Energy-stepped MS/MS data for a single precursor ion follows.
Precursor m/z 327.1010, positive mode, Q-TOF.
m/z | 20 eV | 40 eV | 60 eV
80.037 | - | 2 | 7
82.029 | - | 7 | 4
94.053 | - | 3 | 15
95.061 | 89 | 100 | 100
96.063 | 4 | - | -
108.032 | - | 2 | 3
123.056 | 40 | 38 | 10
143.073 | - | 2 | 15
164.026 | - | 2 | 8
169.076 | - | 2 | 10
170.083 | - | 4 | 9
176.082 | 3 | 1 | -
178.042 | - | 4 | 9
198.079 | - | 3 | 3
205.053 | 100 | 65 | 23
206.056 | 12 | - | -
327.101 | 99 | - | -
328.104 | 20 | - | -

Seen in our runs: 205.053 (C11H10ClN2+) tops the low-energy scan, 95.061 (C5H7N2+) tops the high-energy scan.
Give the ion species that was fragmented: [M+H]+. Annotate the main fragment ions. 205.053 C11H10ClN2+, 143.073 C10H9N+, 123.056 C6H7N2O+, 95.061 C5H7N2+, 94.053 C5H6N2+. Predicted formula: C17H15ClN4O. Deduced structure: Cc1cc(C(=O)N2CCn3c(cc4cc(Cl)ccc43)C2)cnn1.
